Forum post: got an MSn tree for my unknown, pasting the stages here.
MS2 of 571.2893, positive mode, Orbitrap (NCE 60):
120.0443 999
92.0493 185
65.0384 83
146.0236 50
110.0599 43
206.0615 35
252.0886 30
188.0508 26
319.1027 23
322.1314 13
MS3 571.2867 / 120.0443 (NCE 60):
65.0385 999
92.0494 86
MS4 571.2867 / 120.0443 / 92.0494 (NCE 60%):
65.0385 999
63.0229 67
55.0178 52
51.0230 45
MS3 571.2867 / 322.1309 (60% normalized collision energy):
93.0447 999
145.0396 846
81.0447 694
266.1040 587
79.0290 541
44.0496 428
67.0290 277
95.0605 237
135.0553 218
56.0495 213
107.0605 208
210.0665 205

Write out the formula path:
C29H35N10O3+, minus C22H29N9O2 gives C7H6NO+, minus CO gives C6H6N+
Ionized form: [M+H]+. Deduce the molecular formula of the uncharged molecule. C29H34N10O3. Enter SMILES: CCn1nnc2c(N3CCOCC3)nc(-c3ccc(NC(=O)Nc4ccc(C(=O)N5CCN(C)CC5)cc4)cc3)nc21.
